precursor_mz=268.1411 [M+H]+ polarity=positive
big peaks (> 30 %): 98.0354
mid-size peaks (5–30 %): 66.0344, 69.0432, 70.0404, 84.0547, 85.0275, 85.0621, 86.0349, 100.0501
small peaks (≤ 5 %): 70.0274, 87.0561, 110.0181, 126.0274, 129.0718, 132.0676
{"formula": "C11H17N5O3", "smiles": "COCc1noc(Cn2cnn(C(C)(C)C)c2=O)n1", "instrument": "Bruker timsTOF Pro 2", "collision_energy": "60 eV", "ccs": "161.3"}
